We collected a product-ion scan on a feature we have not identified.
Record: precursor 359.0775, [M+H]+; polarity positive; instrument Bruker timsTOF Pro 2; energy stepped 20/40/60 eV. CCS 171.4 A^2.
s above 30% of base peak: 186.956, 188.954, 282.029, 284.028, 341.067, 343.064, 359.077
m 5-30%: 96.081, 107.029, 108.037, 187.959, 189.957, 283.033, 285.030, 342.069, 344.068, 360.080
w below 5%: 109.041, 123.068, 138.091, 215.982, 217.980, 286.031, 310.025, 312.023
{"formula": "C15H20BrFN2O2", "smiles": "CNC(=O)CC1(O)CCCN(Cc2cccc(F)c2Br)C1"}
